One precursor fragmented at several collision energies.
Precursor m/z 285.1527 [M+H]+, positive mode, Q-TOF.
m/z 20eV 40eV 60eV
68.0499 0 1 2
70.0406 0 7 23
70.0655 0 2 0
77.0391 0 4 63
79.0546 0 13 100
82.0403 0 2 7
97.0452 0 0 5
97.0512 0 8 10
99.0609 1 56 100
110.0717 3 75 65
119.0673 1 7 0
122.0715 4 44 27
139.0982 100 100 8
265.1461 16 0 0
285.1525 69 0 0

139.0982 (C6H11N4+) is most intense at low collision energy but is overtaken by 79.0546 (C6H7+) at high collision energy.
1. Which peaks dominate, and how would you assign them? 265.1461 C13H18FN4O+, 139.0982 C6H11N4+, 122.0715 C6H8N3+, 110.0717 C5H8N3+, 99.0609 C6H8F+, 97.0512 C3H5N4+, 79.0546 C6H7+, 77.0391 C6H5+
2. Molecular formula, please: C13H18F2N4O
3. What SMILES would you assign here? O=C(NCc1nncn1C1CC1)C1CCCC(F)(F)C1
4. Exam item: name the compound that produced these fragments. N-[(4-cyclopropyl-4H-1,2,4-triazol-3-yl)methyl]-3,3-difluorocyclohexane-1-carboxamide
